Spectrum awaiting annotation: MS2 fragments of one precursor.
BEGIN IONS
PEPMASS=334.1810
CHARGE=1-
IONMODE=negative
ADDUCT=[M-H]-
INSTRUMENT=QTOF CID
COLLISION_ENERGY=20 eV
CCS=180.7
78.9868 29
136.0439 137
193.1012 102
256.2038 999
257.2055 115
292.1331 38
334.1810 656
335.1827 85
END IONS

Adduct [M-H]- -> M = 334.1810 + 1.0073 = 335.1883 Da
Mass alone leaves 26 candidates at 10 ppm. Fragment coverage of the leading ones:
C13H27FN5O2P -1.1 ppm, 84%
C14H29N3O4S +1.2 ppm, 87%
C12H26FN7OS -6.2 ppm, 82%
C15H30NO5P +6.3 ppm, 85%
The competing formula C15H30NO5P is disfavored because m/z 78.9868, explained by C14H29N3O4S as CH3O2S-, is not a subformula ion of it.
The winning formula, C14H29N3O4S, shows a +1.2 ppm deviation and RDBE 2.
Sub-formulas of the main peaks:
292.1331 C11H22N3O4S-, loss of propene (C3H6)
256.2038 C13H26N3O2-, loss of CH2O2S
193.1012 C7H17N2O2S-, loss of C7H11NO2
136.0439 C4H10NO2S-, loss of C10H18N2O2
The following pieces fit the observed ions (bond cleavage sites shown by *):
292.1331 *N(CCCNC(=O)CNC(=O)C(C)(C)C)S(C)(=O)=O
256.2038 *N(CCCNC(=O)CNC(=O)C(C)(C)C)C(C)C
193.1012 *NCCCN(C(C)C)S(C)(=O)=O
136.0439 *N(C(C)C)S(C)(=O)=O
Record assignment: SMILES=CC(C)N(CCCNC(=O)CNC(=O)C(C)(C)C)S(C)(=O)=O; formula=C14H29N3O4S
